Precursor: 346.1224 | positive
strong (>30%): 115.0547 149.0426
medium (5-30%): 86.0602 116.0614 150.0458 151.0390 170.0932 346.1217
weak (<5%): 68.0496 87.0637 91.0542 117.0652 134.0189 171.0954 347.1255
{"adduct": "[M+H]+", "neutral_mass": "345.1147", "formula": "C17H19N3O3S", "fragments": "170.0932 C7H12N3O2+; 149.0426 C9H9S+; 115.0547 C9H7+; 86.0602 C4H8NO+; 68.0496 C4H6N+", "diagnostic_ions": "91.0542 = benzyl/tropylium", "smiles": "Cc1noc(C2CC(O)CN2C(=O)C2SCCc3ccccc32)n1", "instrument": "Bruker timsTOF Pro 2", "collision_energy": "stepped 20/40/60 eV", "ccs": "175.9"}
